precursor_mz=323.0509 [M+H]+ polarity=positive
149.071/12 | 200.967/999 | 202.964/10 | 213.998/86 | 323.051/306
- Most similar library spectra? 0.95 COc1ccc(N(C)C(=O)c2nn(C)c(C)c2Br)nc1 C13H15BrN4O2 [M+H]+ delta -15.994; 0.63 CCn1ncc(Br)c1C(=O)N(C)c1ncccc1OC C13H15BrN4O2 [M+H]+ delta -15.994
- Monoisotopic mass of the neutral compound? 322.0429
- Determine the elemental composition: C13H15BrN4O
- Peak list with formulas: 213.998 C7H9BrN3+; 200.967 C6H6BrN2O+
- In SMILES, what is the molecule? Cc1ccc(N(C)C(=O)c2nn(C)c(C)c2Br)nc1
- MS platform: Bruker timsTOF Pro 2
- Collision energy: 20 eV
- CCS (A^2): 164.8
